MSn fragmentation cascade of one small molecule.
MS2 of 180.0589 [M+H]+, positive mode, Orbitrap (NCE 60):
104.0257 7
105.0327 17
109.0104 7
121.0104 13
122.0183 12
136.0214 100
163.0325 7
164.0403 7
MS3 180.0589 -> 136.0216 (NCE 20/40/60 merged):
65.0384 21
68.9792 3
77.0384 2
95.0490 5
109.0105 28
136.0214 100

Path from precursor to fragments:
C8H10N3S+ -(CH4N2)-> C7H6NS+
- Top-ranked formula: C8H9N3S
- Record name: Besthorn's hydrazone
- Which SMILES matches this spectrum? Cn1c(=NN)sc2ccccc21
